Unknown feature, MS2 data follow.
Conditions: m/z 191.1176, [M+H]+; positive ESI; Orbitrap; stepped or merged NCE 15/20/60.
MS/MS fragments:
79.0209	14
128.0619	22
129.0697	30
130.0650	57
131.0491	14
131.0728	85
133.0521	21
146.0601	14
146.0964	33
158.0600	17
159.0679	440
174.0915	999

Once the [M+H]+ adduct is accounted for, M = 191.1176 - 1.0073 = 190.1103 Da.
With 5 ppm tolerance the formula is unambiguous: C11H14N2O (-1.5 ppm, RDBE 6).
Taking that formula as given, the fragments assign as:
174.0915 C11H12NO+, loss of ammonia (H3N)
159.0679 C10H9NO+, loss of CH6N
146.0964 C10H12N+, loss of CH3NO
131.0728 C9H9N+, loss of C2H6NO
130.0650 C9H8N+, loss of C2H7NO; indolylmethyl (quinolinium)
Any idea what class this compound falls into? Organoheterocyclic compounds > Indoles and derivatives > Tryptamines and derivatives
Everything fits 2-Methyl-5-hydroxytryptamine, C11H14N2O, SMILES Cc1[nH]c2ccc(O)cc2c1CCN.
